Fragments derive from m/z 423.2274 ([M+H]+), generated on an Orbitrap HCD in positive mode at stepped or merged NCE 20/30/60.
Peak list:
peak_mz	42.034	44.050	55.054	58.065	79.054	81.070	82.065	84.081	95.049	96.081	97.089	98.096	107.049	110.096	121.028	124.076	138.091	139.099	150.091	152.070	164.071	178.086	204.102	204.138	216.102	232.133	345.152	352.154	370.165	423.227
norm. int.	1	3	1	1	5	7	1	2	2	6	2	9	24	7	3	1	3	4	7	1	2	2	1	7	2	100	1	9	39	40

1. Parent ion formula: C25H31N2O4+
2. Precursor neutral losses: C4H9N (pyrrolidine) to 352.154
3. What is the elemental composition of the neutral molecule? C25H30N2O4
4. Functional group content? amide, benzene ring, piperidine, pyrrolidine
5. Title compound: 2-PHENOXY-1-(3-{[4-(PYRROLIDINE-1-CARBONYL)PHENOXY]METHYL}PIPERIDIN-1-YL)ETHAN-1-ONE
6. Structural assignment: O=C(COc1ccccc1)N1CCCC(COc2ccc(C(=O)N3CCCC3)cc2)C1
